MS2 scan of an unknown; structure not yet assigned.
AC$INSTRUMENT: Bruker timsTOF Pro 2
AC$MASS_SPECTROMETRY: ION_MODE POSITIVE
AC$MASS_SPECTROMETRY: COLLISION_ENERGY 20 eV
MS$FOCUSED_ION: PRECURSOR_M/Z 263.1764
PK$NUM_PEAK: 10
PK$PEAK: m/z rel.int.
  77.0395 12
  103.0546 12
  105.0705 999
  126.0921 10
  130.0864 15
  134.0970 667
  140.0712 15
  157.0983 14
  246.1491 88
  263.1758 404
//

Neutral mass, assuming [M+H]+: 263.1764 - 1.0073 = 262.1691 Da.
Only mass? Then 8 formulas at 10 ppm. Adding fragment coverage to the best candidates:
C12H23FN2O3 -0.6 ppm, 8%
C8H22N8S +1.2 ppm, 6%
C15H22N2O2 +3.8 ppm, 100%
C10H23ClN6 +7.1 ppm, 6%
C8H19FN8O +9.7 ppm, 44%
m/z 157.0983 cannot arise from C8H19FN8O, but from C15H22N2O2 it is readily C7H13N2O2+.
The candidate C15H22N2O2 wins on explained fragment intensity; error +3.8 ppm, RDBE 6.
Going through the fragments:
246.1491 C15H20NO2+, loss of ammonia (H3N)
134.0970 C9H12N+, loss of C6H11NO2
105.0705 C8H9+, loss of C7H14N2O2
Spectrum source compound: Cc1ccccc1CNCC1(C(N)=O)CCOCC1, C15H22N2O2.
